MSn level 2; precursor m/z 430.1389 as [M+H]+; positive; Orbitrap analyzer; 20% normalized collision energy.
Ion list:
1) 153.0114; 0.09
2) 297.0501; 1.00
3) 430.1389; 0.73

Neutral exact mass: 429.1323. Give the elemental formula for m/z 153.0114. C6H5N2OS+. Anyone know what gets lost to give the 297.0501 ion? C9H11N. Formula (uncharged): C22H21F2N3O2S. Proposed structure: O=C(CSc1ncc(CO)n1Cc1c(F)cccc1F)N1CCCc2ccccc21.
